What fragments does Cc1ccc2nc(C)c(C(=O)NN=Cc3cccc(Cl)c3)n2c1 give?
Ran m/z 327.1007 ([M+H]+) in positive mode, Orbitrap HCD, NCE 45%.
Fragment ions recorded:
110.060[10]|145.076[13] = C9H9N2+|146.084[25] = C9H10N2+|147.091[100] = C9H11N2+|172.087[10] = C10H10N3+|188.082[39] = C10H10N3O+|189.090[17]|190.097[17] = C10H12N3O+
